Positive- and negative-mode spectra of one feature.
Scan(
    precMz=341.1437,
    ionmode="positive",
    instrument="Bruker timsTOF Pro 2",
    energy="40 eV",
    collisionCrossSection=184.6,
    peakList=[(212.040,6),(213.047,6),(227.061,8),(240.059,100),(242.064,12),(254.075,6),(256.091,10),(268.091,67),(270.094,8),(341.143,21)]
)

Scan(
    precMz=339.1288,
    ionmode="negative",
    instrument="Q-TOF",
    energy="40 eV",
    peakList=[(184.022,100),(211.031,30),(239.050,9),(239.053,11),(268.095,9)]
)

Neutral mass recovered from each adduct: 340.1364 from 341.1437 as [M+H]+, 340.1361 from 339.1288 as [M-H]-.
1. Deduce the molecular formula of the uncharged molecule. C18H20N4OS
2. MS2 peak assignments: from the [M+H]+ precursor, 268.091 C15H14N3S+, 256.091 C14H14N3S+, 254.075 C14H12N3S+, 240.059 C13H10N3S+, 212.040 C12H8N2S+
3. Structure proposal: CCNC(=O)CN(CC)c1ncnc2sc(-c3ccccc3)cc12
